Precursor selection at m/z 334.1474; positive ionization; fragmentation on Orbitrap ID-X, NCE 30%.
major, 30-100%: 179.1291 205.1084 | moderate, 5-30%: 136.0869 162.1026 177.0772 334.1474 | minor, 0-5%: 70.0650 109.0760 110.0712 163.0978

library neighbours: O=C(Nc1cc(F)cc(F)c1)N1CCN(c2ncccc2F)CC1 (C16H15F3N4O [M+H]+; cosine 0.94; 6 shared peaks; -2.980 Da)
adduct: [M+H]+
candidate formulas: C16H17F2N5O (0.0 ppm), C10H19N7O6 (+1.3 ppm), C18H21ClFN3 (-2.0 ppm), C19H16FN5 (+3.5 ppm); 24 CHNOPSFCl formulas within 5 ppm
formula: C16H17F2N5O
fragments: 205.1084 C10H13N4O+, 179.1291 C9H15N4+, 177.0772 C8H9N4O+, 162.1026 C9H12N3+, 136.0869 C7H10N3+
smiles: Cc1ccc(N2CCN(C(=O)Nc3cc(F)cc(F)c3)CC2)nn1
name: N-(3,5-difluorophenyl)-4-(6-methylpyridazin-3-yl)piperazine-1-carboxamide
